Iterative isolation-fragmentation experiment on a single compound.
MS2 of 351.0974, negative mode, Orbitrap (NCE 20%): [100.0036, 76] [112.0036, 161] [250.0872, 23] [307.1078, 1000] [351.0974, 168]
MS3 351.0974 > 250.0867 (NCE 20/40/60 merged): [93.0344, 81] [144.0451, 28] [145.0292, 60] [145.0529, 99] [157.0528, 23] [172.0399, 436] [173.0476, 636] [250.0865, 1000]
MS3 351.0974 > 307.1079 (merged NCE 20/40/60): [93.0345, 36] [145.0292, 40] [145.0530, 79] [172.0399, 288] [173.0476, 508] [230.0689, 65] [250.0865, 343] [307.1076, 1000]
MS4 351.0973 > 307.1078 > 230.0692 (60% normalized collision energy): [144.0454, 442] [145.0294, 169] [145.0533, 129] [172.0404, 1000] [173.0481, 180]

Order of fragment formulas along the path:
C19H15N2O5- -(C3H3NO3)-> C16H12NO2-
C19H15N2O5- -(CO2)-> C18H15N2O3- -(C6H5)-> C12H10N2O3-
By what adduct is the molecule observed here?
[M-H]-
Best-fit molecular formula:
C19H16N2O5
Compound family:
Organic acids and derivatives > Carboxylic acids and derivatives > Amino acids, peptides, and analogues
Exam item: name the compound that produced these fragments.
Roxadustat
Give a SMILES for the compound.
Cc1nc(C(=O)NCC(=O)O)c(O)c2ccc(Oc3ccccc3)cc12
